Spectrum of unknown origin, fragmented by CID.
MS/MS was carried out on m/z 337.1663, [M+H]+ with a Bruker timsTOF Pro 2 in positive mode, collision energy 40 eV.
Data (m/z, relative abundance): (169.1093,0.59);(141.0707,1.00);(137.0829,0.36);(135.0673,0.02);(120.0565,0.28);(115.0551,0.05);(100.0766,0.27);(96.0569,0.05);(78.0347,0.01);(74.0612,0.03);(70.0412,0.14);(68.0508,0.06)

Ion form [M+H]+; neutral M computed as 337.1663 - 1.0073 = 336.1590.
With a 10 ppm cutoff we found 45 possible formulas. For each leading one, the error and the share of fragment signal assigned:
C19H20N4O2 +1.2 ppm, 100%
C16H21FN4O3 -2.2 ppm, 100%
C9H18F2N10O2 +2.4 ppm, 100%
C17H25N2O3P -3.7 ppm, 100%
Fragment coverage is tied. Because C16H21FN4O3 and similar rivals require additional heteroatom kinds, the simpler C19H20N4O2 is chosen (+1.2 ppm; RDBE 12).
Fragment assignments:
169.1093 C7H13N4O+, loss of C12H8O
141.0707 C11H9+, loss of C8H12N4O2
137.0829 C6H9N4+, loss of C13H12O2
120.0565 C6H6N3+, loss of C13H15NO2
100.0766 C5H10NO+, loss of C14H11N3O
The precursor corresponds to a C19H20N4O2 species with structure COC1CC(c2ncn[nH]2)N(C(=O)Cc2ccc3ccccc3c2)C1.
